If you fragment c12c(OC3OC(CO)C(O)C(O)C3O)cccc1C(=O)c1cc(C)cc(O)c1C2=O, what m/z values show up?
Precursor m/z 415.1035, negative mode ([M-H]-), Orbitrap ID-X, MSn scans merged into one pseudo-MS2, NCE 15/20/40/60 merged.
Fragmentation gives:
253.050	100 "C15H9O4-"
225.055	42 "C14H9O3-"
277.050	12 "C17H9O4-"
224.048	8 "C14H8O3-"
210.032	5 "C13H6O3-"
182.037	4
221.061	4 "C15H9O2-"
181.066	4 "C13H9O-"
249.055	4 "C16H9O3-"
295.060	3 "C17H11O5-"
239.071	3 "C15H11O3-"
238.063	3 "C15H10O3-"
180.058	2 "C13H8O-"
267.066	2 "C16H11O4-"
266.058	2 "C16H10O4-"
